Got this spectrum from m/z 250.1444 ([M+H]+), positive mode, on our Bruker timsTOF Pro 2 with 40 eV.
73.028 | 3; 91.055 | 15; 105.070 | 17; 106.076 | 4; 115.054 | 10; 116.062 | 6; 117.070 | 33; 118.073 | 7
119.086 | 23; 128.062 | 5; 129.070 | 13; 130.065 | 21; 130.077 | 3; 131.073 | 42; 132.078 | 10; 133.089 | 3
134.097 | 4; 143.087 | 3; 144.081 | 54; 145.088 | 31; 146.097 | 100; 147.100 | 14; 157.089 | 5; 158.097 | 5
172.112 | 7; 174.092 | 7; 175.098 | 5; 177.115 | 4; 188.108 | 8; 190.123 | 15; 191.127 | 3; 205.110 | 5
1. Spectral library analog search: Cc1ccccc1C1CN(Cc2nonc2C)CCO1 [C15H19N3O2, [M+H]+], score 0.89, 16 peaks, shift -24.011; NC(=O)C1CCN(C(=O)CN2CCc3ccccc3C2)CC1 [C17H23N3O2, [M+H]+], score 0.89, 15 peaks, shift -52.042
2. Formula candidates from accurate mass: C14H19NO3 (+2.5 ppm), C12H16FN5 (-7.4 ppm), C7H16FN7O2 (+8.7 ppm); 8 CHNOPSFCl formulas within 10 ppm
3. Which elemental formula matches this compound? C14H19NO3
4. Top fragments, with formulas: 146.097 C10H12N+; 145.088 C10H11N+; 144.081 C10H10N+; 131.073 C9H9N+; 130.065 C9H8N+; 119.086 C9H11+; 117.070 C9H9+; 105.070 C8H9+
5. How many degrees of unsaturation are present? 6
6. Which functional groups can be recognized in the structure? carboxylic acid, tertiary amine, benzene ring, morpholine
7. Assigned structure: c1ccc(C)c(C2CN(CCC(=O)O)CCO2)c1
